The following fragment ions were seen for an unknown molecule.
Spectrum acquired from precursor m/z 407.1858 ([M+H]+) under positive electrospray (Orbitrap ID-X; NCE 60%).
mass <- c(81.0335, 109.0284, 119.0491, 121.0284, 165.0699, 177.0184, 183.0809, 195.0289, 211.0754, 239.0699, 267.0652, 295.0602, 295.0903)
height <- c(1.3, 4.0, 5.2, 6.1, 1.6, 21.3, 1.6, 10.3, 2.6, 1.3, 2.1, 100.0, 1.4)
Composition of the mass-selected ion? C25H27O5+
Determine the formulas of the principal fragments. 295.0602 C17H11O5+
Which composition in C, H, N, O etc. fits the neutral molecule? C25H26O5
Can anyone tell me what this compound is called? 6,8-diprenylgenistein
Structure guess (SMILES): CC(C)=CCc1c(O)c(CC=C(C)C)c2occ(-c3ccc(O)cc3)c(=O)c2c1O
Dominant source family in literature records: Fabaceae
